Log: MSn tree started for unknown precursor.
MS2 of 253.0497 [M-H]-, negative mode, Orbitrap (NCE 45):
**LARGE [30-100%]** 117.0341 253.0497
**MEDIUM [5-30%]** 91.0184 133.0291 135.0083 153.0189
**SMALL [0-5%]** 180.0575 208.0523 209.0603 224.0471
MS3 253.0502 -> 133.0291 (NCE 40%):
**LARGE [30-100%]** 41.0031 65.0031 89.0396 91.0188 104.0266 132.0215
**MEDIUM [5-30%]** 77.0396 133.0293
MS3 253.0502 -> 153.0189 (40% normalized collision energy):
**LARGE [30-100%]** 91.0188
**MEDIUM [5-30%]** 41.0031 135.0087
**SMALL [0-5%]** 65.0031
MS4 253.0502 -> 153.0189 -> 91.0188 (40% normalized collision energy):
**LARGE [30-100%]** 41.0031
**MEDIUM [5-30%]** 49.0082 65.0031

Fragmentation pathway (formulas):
C15H9O4- -(C7H4O2)-> C8H5O2-
{"formula": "C15H10O4", "smiles": "O=c1cc(-c2ccc(O)cc2)oc2cc(O)ccc12", "name": "7,4'-Dihydroxyflavone", "main_family": "Fabaceae"}
